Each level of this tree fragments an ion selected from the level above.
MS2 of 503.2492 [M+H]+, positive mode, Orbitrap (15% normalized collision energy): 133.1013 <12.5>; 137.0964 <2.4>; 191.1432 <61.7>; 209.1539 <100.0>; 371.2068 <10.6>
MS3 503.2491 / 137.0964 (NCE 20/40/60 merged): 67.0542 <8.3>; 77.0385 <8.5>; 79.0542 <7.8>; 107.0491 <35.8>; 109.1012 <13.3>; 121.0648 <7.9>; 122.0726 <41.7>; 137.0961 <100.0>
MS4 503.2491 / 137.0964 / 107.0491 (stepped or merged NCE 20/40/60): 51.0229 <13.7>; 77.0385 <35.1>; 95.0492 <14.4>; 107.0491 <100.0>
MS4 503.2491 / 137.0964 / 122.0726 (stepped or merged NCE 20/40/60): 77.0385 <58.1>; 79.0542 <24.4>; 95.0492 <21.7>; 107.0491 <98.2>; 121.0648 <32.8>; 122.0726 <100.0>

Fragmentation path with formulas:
C24H39O11+, minus C15H26O10 gives C9H13O+, minus C2H6 gives C7H7O+
C24H39O11+, minus C15H26O10 gives C9H13O+, minus CH3 gives C8H10O+
- Molecular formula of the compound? C24H38O11
- Which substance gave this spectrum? Eriojaposide A
- Best-matching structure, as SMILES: CC1=CC(=O)CC(C)(C)C1C=CC(C)OC1OC(COC2OCC(O)C(O)C2O)C(O)C(O)C1O
- Occurs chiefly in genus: Eriobotrya
